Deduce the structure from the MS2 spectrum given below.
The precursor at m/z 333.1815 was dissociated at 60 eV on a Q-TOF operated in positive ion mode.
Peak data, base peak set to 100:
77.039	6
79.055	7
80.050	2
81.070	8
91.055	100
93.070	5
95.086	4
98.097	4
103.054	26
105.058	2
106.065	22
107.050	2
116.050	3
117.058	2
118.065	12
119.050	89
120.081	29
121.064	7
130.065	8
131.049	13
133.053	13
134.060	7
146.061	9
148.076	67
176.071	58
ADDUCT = [M+H]+
FORMULA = C18H24N2O4
GROUPS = amide; lactam; alcohol; benzene ring
SMILES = CC(NC(=O)CC1(O)CCCCC1)c1ccc2c(c1)NC(=O)CO2
NAME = 2-(1-hydroxycyclohexyl)-N-[1-(3-oxo-3,4-dihydro-2H-1,4-benzoxazin-6-yl)ethyl]acetamide
